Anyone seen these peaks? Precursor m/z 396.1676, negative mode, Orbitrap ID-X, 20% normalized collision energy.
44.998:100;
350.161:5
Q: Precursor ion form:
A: [M+HCOO]-
Q: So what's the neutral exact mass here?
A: 351.1695
Q: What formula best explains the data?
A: C19H21N5O2
Q: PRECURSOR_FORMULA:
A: C20H22N5O4-
Q: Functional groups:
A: amide, alcohol, aniline nitrogen, benzene ring, piperidine, pyrazole, pyrimidine
Q: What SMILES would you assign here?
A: O=C(c1cccc(NCc2cnc3ccnn3c2)c1)N1CCCC(O)C1
